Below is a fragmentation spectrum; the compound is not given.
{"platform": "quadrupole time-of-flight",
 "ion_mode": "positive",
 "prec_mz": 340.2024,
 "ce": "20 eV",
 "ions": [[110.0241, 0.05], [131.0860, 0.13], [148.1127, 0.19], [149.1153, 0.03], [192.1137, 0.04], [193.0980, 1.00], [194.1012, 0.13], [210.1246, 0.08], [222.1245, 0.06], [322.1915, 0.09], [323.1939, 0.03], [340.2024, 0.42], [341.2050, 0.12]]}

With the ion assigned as [M+H]+, the free molecule has mass 340.2024 - 1.0073 = 339.1951.
The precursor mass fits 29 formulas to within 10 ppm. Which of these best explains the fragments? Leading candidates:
C13H25N9S -0.7 ppm, 72%
C20H25N3O2 +1.3 ppm, 80%
C17H26FN3O3 -2.1 ppm, 80%
C10H26FN9OS -4.1 ppm, 64%
C17H29N3O2S -8.6 ppm, 80%
Equal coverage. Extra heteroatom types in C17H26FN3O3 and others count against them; C20H25N3O2 stands (+1.3 ppm, RDBE 10).
My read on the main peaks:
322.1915 C20H24N3O+, loss of water (H2O)
222.1245 C11H16N3O2+, loss of C9H10
210.1246 C10H16N3O2+, loss of C10H10
193.0980 C10H13N2O2+, loss of C10H13N
192.1137 C10H14N3O+, loss of C10H12O
148.1127 C10H14N+, loss of C10H12N2O2
131.0860 C10H11+, loss of C10H15N3O2
Structural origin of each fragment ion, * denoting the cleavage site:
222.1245 *C(*)NC(=O)c1c(C)nc(C(C)(C)C)[nH]c1=O
210.1246 *NC(=O)c1c(C)nc(C(C)(C)C)[nH]c1=O
193.0980 *C(=O)c1c(C)nc(C(C)(C)C)[nH]c1=O
148.1127 *NC1CC1c1ccccc1C
The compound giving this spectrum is 2-tert-butyl-4-methyl-N-[2-(2-methylphenyl)cyclopropyl]-6-oxo-1,6-dihydropyrimidine-5-carboxamide, C20H25N3O2, SMILES C(=O)(NC1CC1c1ccccc1C)c1c(C)nc(C(C)(C)C)[nH]c1=O.
